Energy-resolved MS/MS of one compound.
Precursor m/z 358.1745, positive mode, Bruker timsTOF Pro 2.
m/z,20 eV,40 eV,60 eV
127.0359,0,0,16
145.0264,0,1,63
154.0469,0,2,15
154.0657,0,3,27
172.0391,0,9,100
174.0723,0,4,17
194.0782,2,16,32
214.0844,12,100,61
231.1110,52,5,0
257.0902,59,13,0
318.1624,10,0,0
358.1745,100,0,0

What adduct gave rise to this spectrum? [M+H]+
Write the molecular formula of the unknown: C17H22F3N3O2
Assigned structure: C1(NC(=O)NC2CCOCC2)CCN(c2ccccc2C(F)(F)F)C1
